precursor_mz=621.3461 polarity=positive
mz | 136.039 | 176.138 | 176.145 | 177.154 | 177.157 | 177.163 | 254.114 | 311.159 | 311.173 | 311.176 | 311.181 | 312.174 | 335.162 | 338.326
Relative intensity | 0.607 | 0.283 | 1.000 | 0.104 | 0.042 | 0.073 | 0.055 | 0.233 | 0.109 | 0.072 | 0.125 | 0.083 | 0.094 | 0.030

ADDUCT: [2M+H]+
NEUTRAL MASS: 310.1681
FORMULA: C19H22N2O2
FRAGMENTS: 311.176 C19H23N2O2+; 176.145 C12H18N+; 136.039 C7H6NO2+
SMILES: c1(C)cc(=O)c(C(=O)N2CCc3cc(C(C)(C)C)ccc32)c[nH]1
INSTRUMENT: Bruker timsTOF Pro 2
COLLISION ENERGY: 60 eV
CCS: 255.1
